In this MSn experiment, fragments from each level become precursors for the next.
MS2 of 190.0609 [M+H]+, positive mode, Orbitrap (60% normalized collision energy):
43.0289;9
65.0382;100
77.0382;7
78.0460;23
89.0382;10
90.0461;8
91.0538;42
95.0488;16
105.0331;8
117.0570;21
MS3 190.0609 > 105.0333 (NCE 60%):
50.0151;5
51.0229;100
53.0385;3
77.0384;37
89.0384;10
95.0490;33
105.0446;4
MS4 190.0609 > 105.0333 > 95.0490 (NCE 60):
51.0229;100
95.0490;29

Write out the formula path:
C9H8N3O2+ -(C2H3N3O)-> C7H5O+
{"formula": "C9H7N3O2", "smiles": "O=C(O)c1ccc(-n2ccnn2)cc1"}
